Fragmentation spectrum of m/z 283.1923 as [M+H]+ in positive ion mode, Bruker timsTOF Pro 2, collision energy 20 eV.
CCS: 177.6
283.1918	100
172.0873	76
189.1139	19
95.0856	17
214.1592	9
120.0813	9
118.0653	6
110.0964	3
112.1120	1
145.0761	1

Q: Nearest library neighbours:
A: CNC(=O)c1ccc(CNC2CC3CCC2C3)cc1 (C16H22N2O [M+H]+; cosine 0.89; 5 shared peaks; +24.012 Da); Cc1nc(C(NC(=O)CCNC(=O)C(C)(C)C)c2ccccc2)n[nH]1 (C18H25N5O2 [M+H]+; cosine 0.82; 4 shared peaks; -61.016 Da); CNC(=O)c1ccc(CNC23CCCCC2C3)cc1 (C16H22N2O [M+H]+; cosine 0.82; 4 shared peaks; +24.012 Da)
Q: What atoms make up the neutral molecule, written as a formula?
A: C17H22N4
Q: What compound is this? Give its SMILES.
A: c1ncn(Cc2ccc(CNC3CC4CCC3C4)cc2)n1
Q: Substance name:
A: N-({4-[(1H-1,2,4-triazol-1-yl)methyl]phenyl}methyl)bicyclo[2.2.1]heptan-2-amine
